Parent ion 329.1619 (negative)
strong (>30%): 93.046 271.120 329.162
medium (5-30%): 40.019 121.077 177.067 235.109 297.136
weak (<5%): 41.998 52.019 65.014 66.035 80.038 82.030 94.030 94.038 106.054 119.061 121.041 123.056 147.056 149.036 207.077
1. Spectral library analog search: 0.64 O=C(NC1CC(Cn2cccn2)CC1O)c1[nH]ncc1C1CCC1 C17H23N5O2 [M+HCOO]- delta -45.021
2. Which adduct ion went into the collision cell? [M-H]-
3. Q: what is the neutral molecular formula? C17H22N4O3
4. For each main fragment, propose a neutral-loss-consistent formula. 297.136 C16H17N4O2-; 271.120 C14H15N4O2-; 235.109 C12H15N2O3-; 177.067 C9H9N2O2-; 121.077 C7H9N2-; 93.046 C5H5N2-; 52.019 C3H2N-; 40.019 C2H2N-
5. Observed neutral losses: CH4O (methanol) to 297.136
6. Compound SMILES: O(CCOC)c1cc(CNC(=O)C2CCc3nc[nH]c3C2)ccn1
7. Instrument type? Orbitrap ID-X, MSn scans merged into one pseudo-MS2
8. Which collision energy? merged NCE 20/40/45/60
